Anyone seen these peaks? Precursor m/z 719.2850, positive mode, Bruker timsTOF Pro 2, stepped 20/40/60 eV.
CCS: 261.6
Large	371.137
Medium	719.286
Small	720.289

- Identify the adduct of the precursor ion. [2M+Na]+
- Give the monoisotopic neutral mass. 348.1474
- What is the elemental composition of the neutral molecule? C21H20N2O3
